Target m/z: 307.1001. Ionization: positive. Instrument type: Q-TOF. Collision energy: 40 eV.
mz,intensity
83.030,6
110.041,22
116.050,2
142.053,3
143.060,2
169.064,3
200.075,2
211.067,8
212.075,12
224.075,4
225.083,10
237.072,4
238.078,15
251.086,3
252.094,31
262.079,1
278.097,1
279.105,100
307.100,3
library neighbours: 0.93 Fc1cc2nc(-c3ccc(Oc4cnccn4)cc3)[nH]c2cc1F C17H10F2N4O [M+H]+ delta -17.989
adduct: [M+H]+
formula: C17H11FN4O
precursor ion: C17H12FN4O+
smiles: Fc1ccc2nc(-c3ccc(Oc4cnccn4)cc3)[nH]c2c1
